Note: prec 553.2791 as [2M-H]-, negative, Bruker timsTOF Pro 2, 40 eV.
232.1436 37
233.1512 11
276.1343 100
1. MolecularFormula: C14H19N3O3
2. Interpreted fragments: 276.1343 C14H18N3O3-, 232.1436 C13H18N3O-
3. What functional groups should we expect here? carboxylic acid, amide, pyridine
4. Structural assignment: CC(C)CC(NC(=O)c1ccnc2c1CCN2)C(=O)O
5. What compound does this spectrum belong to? (2R)-4-methyl-2-({1H,2H,3H-pyrrolo[2,3-b]pyridin-4-yl}formamido)pentanoic acid
